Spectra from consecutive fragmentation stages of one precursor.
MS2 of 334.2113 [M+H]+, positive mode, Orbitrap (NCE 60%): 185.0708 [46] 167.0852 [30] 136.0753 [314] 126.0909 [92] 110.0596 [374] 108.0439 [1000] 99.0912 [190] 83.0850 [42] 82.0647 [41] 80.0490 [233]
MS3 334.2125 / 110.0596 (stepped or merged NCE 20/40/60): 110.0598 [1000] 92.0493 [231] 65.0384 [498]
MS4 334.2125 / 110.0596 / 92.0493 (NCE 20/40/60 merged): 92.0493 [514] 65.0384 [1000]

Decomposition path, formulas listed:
C18H28N3O3+, minus C12H20N2O2 gives C6H8NO+, minus H2O gives C6H6N+
formula: C18H27N3O3
name: 2-(1-ACETYLPIPERIDIN-4-YL)-N-[(2-ETHOXYPYRIDIN-3-YL)METHYL]-N-METHYLACETAMIDE
smiles: CCOc1ncccc1CN(C)C(=O)CC1CCN(C(C)=O)CC1
